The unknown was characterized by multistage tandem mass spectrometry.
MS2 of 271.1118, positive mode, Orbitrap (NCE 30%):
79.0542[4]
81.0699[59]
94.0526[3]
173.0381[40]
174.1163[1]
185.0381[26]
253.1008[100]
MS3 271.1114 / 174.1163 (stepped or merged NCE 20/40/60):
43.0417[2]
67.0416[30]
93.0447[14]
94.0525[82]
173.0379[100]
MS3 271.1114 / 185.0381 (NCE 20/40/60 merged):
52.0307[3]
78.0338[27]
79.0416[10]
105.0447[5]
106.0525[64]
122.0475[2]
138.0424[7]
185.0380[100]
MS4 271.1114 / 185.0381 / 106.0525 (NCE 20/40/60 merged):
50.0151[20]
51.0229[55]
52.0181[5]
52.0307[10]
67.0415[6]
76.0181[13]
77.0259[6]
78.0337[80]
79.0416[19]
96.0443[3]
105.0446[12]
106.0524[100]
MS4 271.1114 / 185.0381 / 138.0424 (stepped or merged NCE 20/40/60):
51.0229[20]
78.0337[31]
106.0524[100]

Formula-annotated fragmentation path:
C12H19N2O3S+, minus CH5O3S gives C11H14N2+
C12H19N2O3S+, minus C5H10O gives C7H9N2O2S+, minus CH3O2S gives C6H6N2+
C12H19N2O3S+, minus C5H10O gives C7H9N2O2S+, minus CH3S gives C6H6N2O2+
{"adduct": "[M+H]+", "formula": "C12H18N2O3S", "smiles": "CS(=O)(=O)c1ccc(NCC2(O)CCCC2)nc1"}
